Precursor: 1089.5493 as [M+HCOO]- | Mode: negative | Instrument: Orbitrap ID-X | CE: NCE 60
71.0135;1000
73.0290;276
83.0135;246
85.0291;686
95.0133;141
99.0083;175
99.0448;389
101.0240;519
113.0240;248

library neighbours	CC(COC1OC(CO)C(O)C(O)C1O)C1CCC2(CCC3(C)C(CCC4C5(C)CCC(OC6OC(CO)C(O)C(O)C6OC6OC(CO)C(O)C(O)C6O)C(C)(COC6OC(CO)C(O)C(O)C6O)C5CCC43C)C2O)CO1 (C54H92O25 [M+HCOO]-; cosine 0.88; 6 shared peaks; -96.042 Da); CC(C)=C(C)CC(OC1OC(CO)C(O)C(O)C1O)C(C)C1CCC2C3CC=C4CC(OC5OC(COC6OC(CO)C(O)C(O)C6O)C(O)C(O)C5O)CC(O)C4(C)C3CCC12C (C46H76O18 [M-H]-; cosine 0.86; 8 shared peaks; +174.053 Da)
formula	C52H84O21
precursor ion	C53H85O23-
class	Steroidal glycosides
np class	Terpenoids > Steroids > Pregnane steroids
groups	ester; alcohol; methoxy; glycoside; steroid-type tetracycle
name	Hoodigoside O
smiles	CC=C(C)C(=O)OC1C(C)OC(OC2C(C)OC(OC3CCC4(C)C(=CCC5C4CCC4(C)C(C(C)OC6OC(COC7OC(CO)C(O)C(O)C7O)C(O)C(O)C6O)CCC54O)C3)CC2OC)C(O)C1OC
main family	Apocynaceae
